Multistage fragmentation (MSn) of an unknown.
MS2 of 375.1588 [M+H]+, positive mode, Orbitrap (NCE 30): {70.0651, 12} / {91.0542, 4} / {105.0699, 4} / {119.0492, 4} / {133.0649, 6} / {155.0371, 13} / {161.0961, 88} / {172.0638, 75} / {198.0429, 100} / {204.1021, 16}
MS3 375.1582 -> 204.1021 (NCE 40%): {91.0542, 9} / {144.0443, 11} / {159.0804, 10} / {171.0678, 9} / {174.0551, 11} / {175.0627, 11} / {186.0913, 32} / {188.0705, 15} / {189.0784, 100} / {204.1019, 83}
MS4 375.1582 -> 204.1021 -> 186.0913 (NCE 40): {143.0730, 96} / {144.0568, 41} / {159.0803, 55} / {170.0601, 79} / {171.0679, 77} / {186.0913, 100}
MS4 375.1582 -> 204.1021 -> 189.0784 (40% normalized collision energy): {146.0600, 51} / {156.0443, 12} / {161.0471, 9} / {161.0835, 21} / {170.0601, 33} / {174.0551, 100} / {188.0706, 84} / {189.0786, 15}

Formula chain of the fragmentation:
C19H24ClN4O2+ -(C7H10ClN3)-> C12H14NO2+ -(H2O)-> C12H12NO+
C19H24ClN4O2+ -(C7H10ClN3)-> C12H14NO2+ -(CH3)-> C11H11NO2+
formula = C19H23ClN4O2
smiles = COc1ccccc1C1(CNC(=O)N2CCC(n3cc(Cl)cn3)C2)CC1
